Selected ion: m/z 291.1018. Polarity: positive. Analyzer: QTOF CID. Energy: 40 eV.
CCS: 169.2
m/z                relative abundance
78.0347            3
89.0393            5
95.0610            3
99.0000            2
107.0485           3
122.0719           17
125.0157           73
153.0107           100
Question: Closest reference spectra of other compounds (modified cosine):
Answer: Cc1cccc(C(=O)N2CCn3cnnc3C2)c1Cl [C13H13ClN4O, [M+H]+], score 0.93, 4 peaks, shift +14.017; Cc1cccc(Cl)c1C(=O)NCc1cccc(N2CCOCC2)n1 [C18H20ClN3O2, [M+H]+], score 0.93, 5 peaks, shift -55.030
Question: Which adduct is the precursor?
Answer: [M+H]+
Question: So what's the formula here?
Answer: C14H15ClN4O
Question: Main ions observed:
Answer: 153.0107 C8H6ClO+, 125.0157 C7H6Cl+, 122.0719 C6H8N3+, 89.0393 C7H5+
Question: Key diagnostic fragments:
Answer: 125.0157 = chlorobenzyl
Question: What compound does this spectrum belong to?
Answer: 4-chloro-2-methyl-N-[1-(4H-1,2,4-triazol-3-yl)cyclobutyl]benzamide
Question: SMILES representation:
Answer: Cc1cc(Cl)ccc1C(=O)NC1(c2nnc[nH]2)CCC1
